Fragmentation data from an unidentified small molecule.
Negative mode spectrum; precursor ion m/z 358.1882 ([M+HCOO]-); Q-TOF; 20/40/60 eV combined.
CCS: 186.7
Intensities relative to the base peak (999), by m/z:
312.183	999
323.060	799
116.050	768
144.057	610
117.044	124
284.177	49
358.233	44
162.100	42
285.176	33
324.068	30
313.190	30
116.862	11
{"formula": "C17H23N5O", "smiles": "O=C(NCCn1cc(-c2ccccc2)nn1)N1CCCCCC1", "name": "N-[2-(4-phenyl-1H-1,2,3-triazol-1-yl)ethyl]azepane-1-carboxamide"}
